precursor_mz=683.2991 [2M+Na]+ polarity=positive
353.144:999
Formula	C19H20F2N2O
Instrument	Bruker timsTOF Pro 2
Collision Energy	40 eV
Ccs	251.9
